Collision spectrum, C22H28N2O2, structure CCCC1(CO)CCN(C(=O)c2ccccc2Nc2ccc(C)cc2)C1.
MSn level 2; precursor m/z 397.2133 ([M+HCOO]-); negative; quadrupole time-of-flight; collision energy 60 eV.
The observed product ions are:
m/z=225.101 ab=0.16
m/z=207.094 ab=0.33
m/z=205.079 ab=0.06
m/z=182.097 ab=1.00
m/z=180.082 ab=0.63
m/z=144.044 ab=0.09
m/z=93.054 ab=0.07
Collision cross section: 195.1
